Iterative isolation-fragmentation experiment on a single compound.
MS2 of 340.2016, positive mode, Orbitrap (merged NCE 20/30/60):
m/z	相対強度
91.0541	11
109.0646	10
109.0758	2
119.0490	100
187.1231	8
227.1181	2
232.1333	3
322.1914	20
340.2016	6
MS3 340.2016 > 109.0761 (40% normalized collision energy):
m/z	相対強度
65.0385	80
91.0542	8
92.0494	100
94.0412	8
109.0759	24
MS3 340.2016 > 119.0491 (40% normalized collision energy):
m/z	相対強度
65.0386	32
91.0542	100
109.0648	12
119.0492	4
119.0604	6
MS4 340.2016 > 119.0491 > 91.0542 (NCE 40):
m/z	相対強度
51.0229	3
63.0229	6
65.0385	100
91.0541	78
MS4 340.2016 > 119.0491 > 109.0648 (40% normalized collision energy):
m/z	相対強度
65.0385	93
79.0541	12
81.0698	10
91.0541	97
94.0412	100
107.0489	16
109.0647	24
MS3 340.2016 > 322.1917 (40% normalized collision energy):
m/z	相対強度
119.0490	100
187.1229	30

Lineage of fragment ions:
C20H26N3O2+ -(C14H17NO2)-> C6H9N2+
C20H26N3O2+ -(C12H19N3O)-> C8H7O+ -(CO)-> C7H7+
C20H26N3O2+ -(H2O)-> C20H24N3O+
Ionization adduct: [M+H]+. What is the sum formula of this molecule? C20H25N3O2. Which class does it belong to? Benzene and substituted derivatives / Anilides. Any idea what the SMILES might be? Cc1ccc(C(=O)NCCCCCC(=O)Nc2ccccc2N)cc1.
